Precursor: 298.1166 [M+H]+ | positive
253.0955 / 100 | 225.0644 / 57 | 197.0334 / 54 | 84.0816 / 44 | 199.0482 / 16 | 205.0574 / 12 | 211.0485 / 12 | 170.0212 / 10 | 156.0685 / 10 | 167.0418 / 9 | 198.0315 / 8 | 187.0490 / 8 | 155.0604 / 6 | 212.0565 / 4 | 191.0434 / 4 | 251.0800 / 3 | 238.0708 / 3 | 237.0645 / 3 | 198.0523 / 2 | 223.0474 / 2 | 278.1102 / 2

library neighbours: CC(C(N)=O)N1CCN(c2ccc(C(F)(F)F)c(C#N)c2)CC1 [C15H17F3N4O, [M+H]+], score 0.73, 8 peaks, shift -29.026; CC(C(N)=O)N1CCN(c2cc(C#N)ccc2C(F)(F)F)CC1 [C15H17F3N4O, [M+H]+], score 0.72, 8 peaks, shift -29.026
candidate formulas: C10H20ClN3O5 (+0.6 ppm), C14H14F3N3O (+1.4 ppm), C11H15F4N3O2 (-2.4 ppm); 32 CHNOPSFCl formulas within 10 ppm
formula: C14H14F3N3O
fragments: 253.0955 C13H12F3N2+; 225.0644 C11H8F3N2+; 197.0334 C9H4F3N2+
groups: lactam; aniline nitrogen; nitrile; benzene ring; trifluoromethyl
name: 4-[(2-oxoazepan-3-yl)amino]-2-(trifluoromethyl)benzonitrile
smiles: N#Cc1ccc(NC2CCCCNC2=O)cc1C(F)(F)F
instrument: Bruker timsTOF Pro 2
collision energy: 40 eV
ccs: 170.3
